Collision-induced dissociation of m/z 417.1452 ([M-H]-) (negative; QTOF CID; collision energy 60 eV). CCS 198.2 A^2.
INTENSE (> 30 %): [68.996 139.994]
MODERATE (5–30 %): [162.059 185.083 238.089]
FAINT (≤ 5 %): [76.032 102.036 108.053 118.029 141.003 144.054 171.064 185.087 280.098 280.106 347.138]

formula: C19H25F3N2O3S
smiles: CC1CCCCN1S(=O)(=O)c1ccc(C(=O)NC(C)(C2CC2)C(F)(F)F)cc1
